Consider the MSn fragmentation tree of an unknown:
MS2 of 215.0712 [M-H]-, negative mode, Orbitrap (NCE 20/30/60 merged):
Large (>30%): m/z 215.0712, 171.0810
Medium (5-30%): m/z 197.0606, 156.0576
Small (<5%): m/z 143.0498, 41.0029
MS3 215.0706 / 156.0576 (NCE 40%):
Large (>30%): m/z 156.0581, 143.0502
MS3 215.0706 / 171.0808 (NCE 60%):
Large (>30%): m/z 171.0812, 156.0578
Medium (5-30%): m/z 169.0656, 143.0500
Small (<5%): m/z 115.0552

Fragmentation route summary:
C13H11O3-, minus C2H3O2 gives C11H8O-
C13H11O3-, minus CO2 gives C12H11O-
Question: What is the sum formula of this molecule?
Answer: C13H12O3
Question: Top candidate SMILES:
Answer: c1ccc2c(O)c(CCC(=O)O)ccc2c1
